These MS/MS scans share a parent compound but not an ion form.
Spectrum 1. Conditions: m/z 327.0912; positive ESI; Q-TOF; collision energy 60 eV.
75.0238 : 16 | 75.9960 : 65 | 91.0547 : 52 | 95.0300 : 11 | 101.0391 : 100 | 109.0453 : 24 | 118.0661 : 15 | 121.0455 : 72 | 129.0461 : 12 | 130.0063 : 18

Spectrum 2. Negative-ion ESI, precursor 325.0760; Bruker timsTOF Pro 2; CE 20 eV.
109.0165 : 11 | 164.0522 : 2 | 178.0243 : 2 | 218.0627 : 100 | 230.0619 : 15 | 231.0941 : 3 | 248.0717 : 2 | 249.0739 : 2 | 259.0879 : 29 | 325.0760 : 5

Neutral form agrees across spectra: 326.0839 from 327.0912 as [M+H]+, 326.0833 from 325.0760 as [M-H]-.
FORMULA	C15H16ClFN2O3
FRAGMENTS	from the [M-H]- precursor, 259.0879 C14H12FN2O2-
SMILES	Cc1noc(Cl)c1CCC(=O)NC(CO)c1cccc(F)c1
NAME	3-(5-chloro-3-methyl-1,2-oxazol-4-yl)-N-[1-(3-fluorophenyl)-2-hydroxyethyl]propanamide
